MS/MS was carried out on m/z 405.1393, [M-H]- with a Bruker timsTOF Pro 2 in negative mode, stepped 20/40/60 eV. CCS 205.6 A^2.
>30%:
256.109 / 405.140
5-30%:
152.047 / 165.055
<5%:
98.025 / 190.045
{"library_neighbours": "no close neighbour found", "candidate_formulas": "C22H22N4O2S (+0.6 ppm), C17H22F4N4OS (+3.8 ppm), C14H20F6N4O3 (+6.4 ppm), C18H23F4N2O2P (+8.0 ppm); 163 CHNOPSFCl formulas within 10 ppm", "formula": "C22H22N4O2S", "smiles": "O=C(Nc1nnc(Cc2ccccc2)s1)C1CC(=O)N(CCc2ccccc2)C1", "name": "N-(5-benzyl-1,3,4-thiadiazol-2-yl)-5-oxo-1-(2-phenylethyl)pyrrolidine-3-carboxamide"}
